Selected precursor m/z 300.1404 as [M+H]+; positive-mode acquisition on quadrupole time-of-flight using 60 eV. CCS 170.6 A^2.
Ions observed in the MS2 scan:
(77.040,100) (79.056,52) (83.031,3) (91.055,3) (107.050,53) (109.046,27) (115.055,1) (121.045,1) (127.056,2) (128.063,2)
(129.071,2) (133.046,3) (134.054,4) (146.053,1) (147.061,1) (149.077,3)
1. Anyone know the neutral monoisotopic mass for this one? 299.1322
2. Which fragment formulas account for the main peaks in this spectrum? 149.077 C10H10F+; 134.054 C9H7F+; 109.046 C7H6F+
3. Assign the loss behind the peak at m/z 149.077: C8H9NO2
4. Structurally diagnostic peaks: 109.046 = fluorobenzyl
5. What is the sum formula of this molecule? C18H18FNO2
6. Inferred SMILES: N1(C(=O)Cc2ccccc2O)CCC(c2cccc(F)c2)C1
